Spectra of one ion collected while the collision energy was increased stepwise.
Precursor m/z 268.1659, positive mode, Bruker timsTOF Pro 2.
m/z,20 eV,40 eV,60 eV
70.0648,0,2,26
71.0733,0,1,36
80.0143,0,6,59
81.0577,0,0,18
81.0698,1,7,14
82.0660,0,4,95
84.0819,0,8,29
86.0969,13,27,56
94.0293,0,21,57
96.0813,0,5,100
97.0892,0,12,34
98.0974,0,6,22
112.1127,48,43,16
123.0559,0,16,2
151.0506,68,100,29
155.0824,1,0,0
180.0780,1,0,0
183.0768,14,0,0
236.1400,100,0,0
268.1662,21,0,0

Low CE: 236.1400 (C12H18N3O2+) most intense. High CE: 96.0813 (C6H10N+) most intense.
Adduct: [M+H]+
Formula: C13H21N3O3
Smiles: COC(=O)c1cnoc1CN1CCN(C)CC1(C)C
Name: methyl 5-[(2,2,4-trimethylpiperazin-1-yl)methyl]-1,2-oxazole-4-carboxylate
